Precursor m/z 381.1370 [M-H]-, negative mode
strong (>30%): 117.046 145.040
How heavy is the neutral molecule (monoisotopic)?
382.1441
Candidate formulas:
C20H19FN4O3 (+0.4 ppm), C13H27F4N2O2PS (-6.3 ppm), C15H25F3N4S2 (-7.8 ppm); 113 CHNOPSFCl formulas within 10 ppm
Formula:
C20H19FN4O3
Annotate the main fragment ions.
145.040 C8H5N2O-; 117.046 C7H5N2-
Ring/double-bond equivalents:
13
Translate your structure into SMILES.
O=C(Cn1c(=O)[nH]c2ccccc21)N1CCN(C(=O)c2cccc(F)c2)CC1
Instrument:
Bruker timsTOF Pro 2
CE:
60 eV
CCS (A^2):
187.3
